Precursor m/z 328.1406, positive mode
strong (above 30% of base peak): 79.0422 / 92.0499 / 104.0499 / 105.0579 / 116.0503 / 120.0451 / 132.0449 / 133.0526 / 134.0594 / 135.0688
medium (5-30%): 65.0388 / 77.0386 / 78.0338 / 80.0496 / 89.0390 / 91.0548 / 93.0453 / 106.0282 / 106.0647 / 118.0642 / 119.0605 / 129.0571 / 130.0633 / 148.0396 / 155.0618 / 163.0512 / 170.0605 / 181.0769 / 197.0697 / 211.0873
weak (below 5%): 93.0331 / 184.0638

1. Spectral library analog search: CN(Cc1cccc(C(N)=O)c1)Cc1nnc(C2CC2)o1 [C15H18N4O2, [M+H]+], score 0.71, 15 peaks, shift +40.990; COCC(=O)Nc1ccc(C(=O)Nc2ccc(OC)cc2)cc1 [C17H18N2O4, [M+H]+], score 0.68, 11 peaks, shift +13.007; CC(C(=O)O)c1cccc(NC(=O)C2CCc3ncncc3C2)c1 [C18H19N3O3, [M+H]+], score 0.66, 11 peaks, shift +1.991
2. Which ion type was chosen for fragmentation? [M+H]+
3. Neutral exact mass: 327.1331
4. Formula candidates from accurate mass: C16H17N5O3 (+0.6 ppm), C13H26FNO3S2 (-1.5 ppm), C11H20F3N5OS (-2.3 ppm), C8H22ClN9OS (-7.1 ppm), C13H27Cl2N3S (+9.3 ppm); 40 CHNOPSFCl formulas within 10 ppm
5. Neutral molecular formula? C16H17N5O3
6. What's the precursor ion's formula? C16H18N5O3+
7. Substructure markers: 77.0386 = phenyl
8. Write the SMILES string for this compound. COc1ccc(C(N)=O)cc1NCCn1nc2ccccn2c1=O
9. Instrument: Bruker timsTOF Pro 2
10. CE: 60 eV
11. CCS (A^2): 170.8
